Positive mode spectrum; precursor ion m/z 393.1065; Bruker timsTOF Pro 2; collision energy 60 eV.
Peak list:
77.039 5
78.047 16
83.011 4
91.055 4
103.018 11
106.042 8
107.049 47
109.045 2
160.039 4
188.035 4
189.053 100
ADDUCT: [M+H]+
NEUTRAL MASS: 392.0984
PRECURSOR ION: C19H16F3N2O4+
FRAGMENTS: 189.053 C9H8F3O+; 107.049 C7H7O+; 78.047 C6H6+
DIAGNOSTIC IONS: 107.049 = hydroxybenzyl; 91.055 = benzyl/tropylium; 77.039 = phenyl
FORMULA: C19H15F3N2O4
RDBE: 12
GROUPS: amide, imide, benzene ring, trifluoromethyl
SMILES: CN1C(=O)c2ccc(C(=O)NCc3ccc(OCC(F)(F)F)cc3)cc2C1=O
